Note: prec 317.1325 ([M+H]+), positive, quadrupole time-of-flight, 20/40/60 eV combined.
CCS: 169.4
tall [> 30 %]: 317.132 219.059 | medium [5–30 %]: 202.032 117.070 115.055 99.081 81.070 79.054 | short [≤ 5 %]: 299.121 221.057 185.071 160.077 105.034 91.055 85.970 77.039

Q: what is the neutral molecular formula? C17H20N2O2S
Resolved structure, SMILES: c1ccccc1-c1[nH]c(SCC2CCCCO2)nc(=O)c1C
